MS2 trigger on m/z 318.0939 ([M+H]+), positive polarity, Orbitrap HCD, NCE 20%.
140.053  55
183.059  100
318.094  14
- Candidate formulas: C12H19N3O3S2 (-0.5 ppm), C15H15F4NS (+1.5 ppm), C7H11F4N7O3 (+2.1 ppm), C20H15NOS (-2.6 ppm), C10H20ClNO8 (-3.5 ppm); 31 CHNOPSFCl formulas within 5 ppm
- Chemical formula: C12H19N3O3S2
- What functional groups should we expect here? sulfone; urea; thiazole
- SMILES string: CCC(NC(=O)N1CCS(=O)(=O)CC1)c1nc(C)cs1
